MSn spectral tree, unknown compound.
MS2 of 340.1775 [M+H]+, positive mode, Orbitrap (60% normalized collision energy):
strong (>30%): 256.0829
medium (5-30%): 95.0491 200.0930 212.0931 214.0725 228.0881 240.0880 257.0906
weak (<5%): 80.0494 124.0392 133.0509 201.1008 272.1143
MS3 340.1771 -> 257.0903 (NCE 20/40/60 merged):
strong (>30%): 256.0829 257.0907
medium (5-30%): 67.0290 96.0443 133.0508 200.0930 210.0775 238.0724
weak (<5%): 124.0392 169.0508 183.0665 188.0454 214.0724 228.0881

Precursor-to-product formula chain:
C18H22N5O2+ -(C6H11)-> C12H11N5O2+
FORMULA: C18H21N5O2
SMILES: COc1ccc(Nc2ncnc3c2ncn3C)cc1OC1CCCC1
